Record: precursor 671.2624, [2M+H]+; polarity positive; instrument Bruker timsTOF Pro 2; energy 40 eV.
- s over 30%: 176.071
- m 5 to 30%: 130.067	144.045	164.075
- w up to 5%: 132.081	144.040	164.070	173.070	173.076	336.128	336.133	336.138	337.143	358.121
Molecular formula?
C19H17N3O3
Q: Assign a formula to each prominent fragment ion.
176.071 C10H10NO2+; 173.070 C10H9N2O+; 144.045 C9H6NO+; 132.081 C9H10N+; 130.067 C9H8N+
Anyone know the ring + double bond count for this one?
13
What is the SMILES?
O=C(NCc1ccc(N2CCOC2=O)cc1)c1cc2ccccc2[nH]1
